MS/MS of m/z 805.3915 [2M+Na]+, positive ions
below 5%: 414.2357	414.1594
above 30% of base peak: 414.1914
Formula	C22H25N5O2
Instrument	Bruker timsTOF Pro 2
Collision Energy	40 eV
Ccs	273.2
